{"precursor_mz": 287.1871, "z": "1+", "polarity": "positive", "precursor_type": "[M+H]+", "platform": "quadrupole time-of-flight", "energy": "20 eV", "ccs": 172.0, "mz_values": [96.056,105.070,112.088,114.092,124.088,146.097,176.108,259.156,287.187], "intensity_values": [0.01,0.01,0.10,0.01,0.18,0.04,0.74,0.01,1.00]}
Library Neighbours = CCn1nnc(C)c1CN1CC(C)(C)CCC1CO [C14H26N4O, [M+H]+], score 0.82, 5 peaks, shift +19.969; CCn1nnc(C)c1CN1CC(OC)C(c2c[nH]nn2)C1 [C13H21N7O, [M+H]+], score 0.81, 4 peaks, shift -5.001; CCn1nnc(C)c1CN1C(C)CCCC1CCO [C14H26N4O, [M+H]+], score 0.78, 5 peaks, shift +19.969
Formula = C16H22N4O
Smiles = CCn1nnc(C)c1CN1CCOC(c2ccccc2)C1
